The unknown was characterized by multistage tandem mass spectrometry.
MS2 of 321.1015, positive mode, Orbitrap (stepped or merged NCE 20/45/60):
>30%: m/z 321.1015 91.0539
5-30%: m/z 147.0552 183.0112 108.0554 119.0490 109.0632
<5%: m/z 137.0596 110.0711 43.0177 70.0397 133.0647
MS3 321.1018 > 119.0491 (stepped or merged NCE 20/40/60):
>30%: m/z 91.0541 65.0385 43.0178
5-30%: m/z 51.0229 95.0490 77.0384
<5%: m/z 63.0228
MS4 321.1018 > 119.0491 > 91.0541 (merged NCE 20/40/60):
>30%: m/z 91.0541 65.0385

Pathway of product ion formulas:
C14H17N4O3S+ -(C6H10N4O2S)-> C8H7O+ -(CO)-> C7H7+
{"adduct": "[M+H]+", "formula": "C14H16N4O3S", "smiles": "CC(=O)c1ccc(S(=O)(=O)N2CC(Cn3cncn3)C2)cc1"}
